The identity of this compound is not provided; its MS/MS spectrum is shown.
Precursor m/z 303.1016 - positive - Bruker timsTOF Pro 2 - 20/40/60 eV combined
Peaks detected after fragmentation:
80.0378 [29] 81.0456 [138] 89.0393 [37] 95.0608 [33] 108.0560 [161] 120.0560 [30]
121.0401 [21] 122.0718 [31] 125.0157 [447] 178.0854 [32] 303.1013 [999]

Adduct [M+H]+ -> M = 303.1016 - 1.0073 = 302.0943 Da
Neutral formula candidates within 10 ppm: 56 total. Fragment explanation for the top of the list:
C10H12F2N6O3 +1.4 ppm, 100%
C13H14N6OS -2.2 ppm, 100%
C12H18N2O5S +2.3 ppm, 100%
C15H15ClN4O +2.9 ppm, 100%
The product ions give C15H15ClN4O and C10H12F2N6O3 the same support; formula: C15H15ClN4O (+2.9 ppm, RDBE 10).
Annotated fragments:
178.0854 C8H10N4O+, loss of C7H6Cl
125.0157 C7H6Cl+, loss of C8H10N4O; chlorobenzyl
122.0718 C6H8N3+, loss of C9H8ClNO
108.0560 C5H6N3+, loss of C10H10ClNO
95.0608 C5H7N2+, loss of C10H9ClN2O
89.0393 C7H5+, loss of C8H11ClN4O
81.0456 C4H5N2+, loss of C11H11ClN2O
Taken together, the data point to 1-[(4-chlorophenyl)methyl]-4-(pyrazin-2-yl)piperazin-2-one (C15H15ClN4O; O=C1CN(c2cnccn2)CCN1Cc1ccc(Cl)cc1).
